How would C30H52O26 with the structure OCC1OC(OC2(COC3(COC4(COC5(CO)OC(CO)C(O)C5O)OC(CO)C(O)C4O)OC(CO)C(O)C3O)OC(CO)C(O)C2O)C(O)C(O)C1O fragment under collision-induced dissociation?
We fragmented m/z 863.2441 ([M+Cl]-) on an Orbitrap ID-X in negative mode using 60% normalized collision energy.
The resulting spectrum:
#Peak m/z,I [%],Ion
89.0239,100.0,C3H5O3-
71.0134,79.6,C3H3O2-
101.0239,58.5,C4H5O3-
59.0134,57.7,C2H3O2-
113.0239,45.9,C5H5O3-
85.0290,30.9,C4H5O2-
73.0291,10.8,C3H5O2-
87.0083,10.6,C3H3O3-
119.0347,8.0,C4H7O4-
95.0135,7.9,C5H3O2-
111.0083,7.5,C5H3O3-
99.0082,6.9,C4H3O3-
